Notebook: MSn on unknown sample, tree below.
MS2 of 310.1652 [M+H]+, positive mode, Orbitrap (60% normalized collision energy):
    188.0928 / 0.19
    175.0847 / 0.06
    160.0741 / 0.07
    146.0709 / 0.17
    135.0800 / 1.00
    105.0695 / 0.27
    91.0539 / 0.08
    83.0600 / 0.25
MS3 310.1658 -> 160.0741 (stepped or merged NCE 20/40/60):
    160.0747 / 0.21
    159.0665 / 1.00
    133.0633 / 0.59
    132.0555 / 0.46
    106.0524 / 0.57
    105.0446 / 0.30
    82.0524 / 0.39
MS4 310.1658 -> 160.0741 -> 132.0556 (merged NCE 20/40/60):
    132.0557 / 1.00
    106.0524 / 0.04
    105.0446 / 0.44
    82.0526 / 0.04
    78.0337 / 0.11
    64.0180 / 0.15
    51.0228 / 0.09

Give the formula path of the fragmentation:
C17H20N5O+ -(C9H12NO)-> C8H8N4+ -(CH2N)-> C7H6N3+
Formula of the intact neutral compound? C17H19N5O. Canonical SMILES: COc1cccc(CCNc2cc(-n3ccnc3C)ncn2)c1.
